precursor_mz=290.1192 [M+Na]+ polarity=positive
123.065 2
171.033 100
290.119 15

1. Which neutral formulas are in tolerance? C11H22FNO3S (-1.7 ppm), C14H21NO2S (+2.5 ppm), C9H16F3N5O (-2.7 ppm), C10H21NO7 (-6.8 ppm), C7H18FN7OS (+8.3 ppm); 10 CHNOPSFCl formulas within 10 ppm
2. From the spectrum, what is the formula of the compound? C14H21NO2S
3. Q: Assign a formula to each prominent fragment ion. 171.033 C5H10NNaO2S+
4. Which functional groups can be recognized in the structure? amide, benzene ring
5. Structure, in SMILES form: CCCNC(=O)CS(=O)Cc1cc(C)ccc1C
6. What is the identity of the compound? 2-[(2,5-dimethylphenyl)methanesulfinyl]-N-propylacetamide
7. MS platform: Bruker timsTOF Pro 2
8. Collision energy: stepped 20/40/60 eV
